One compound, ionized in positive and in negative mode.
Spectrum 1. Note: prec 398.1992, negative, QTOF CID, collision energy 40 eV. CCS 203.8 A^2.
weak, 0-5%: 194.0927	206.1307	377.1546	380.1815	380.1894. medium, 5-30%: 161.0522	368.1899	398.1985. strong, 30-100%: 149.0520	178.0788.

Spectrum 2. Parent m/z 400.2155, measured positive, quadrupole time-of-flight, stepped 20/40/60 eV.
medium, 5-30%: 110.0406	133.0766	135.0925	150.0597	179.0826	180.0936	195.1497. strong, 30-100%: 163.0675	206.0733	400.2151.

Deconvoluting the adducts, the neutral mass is 399.2065 from 398.1992 as [M-H]-; 399.2082 from 400.2155 as [M+H]+.
Q: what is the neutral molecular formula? C21H26FN5O2
Interpreted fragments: from the [M+H]+ precursor, 206.0733 C10H9FN3O+, 195.1497 C11H19N2O+, 180.0936 C9H11FN3+, 163.0675 C9H8FN2+, 150.0597 C8H7FN2+
Molecular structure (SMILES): CC(C)n1nccc1C1OCCCC1C(=O)NCCc1nc2cc(F)ccc2[nH]1
